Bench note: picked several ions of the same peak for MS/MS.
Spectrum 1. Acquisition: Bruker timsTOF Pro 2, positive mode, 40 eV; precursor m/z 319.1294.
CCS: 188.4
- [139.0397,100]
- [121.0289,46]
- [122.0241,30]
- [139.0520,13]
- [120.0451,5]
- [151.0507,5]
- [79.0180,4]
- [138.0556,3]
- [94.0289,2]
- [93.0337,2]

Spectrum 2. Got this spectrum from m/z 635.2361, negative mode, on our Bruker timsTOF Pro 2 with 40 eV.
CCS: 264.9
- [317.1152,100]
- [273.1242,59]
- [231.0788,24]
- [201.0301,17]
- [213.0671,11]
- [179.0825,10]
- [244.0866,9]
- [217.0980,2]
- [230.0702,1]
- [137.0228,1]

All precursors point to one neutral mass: 318.1221 from 319.1294 as [M+H]+, 318.1217 from 635.2361 as [2M-H]-.
formula: C16H18N2O5
fragments: from the [2M-H]- precursor, 317.1152 C16H17N2O5-; 273.1242 C15H17N2O3-; 231.0788 C12H11N2O3-; 213.0671 C12H9N2O2-; 179.0825 C9H11N2O2-
smiles: Cc1oc(CNC(=O)c2ccc(OC(C)C)nc2)cc1C(=O)O
name: 2-methyl-5-({[6-(propan-2-yloxy)pyridin-3-yl]formamido}methyl)furan-3-carboxylic acid
